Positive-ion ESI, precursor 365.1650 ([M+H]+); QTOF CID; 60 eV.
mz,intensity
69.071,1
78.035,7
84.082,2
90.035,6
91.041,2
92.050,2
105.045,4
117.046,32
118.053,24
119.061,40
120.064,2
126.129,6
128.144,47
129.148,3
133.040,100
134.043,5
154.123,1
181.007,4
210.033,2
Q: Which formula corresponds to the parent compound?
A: C17H24N4O3S
Q: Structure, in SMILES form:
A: CCCC1CCCN(C(=O)CNS(=O)(=O)c2c[nH]c3ncccc23)C1
